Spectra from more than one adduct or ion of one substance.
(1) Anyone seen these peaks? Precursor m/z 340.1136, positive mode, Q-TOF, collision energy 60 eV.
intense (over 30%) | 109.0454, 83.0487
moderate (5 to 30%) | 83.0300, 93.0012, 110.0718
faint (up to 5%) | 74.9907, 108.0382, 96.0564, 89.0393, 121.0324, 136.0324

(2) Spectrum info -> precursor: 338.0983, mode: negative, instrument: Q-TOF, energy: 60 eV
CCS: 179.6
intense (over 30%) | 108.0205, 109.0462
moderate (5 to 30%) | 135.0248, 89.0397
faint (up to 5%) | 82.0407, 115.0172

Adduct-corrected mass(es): 339.1063 from 340.1136 as [M+H]+; 339.1056 from 338.0983 as [M-H]-.
1. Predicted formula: C15H18FN3O3S
2. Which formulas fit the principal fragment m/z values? from the [M-H]- precursor, 135.0248 C8H4FO-, 109.0462 C7H6F-, 108.0205 C4H2N3O-, 89.0397 C7H5-, 82.0407 C3H4N3-
3. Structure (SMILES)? c1ccc(F)cc1CC(=O)Nc1ccn(CCS(=O)(=O)CC)n1
